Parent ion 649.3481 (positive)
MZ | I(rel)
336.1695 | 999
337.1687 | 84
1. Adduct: [2M+Na]+
2. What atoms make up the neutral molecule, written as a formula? C18H23N3O2
3. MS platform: Bruker timsTOF Pro 2
4. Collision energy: 60 eV
5. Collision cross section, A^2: 262.5
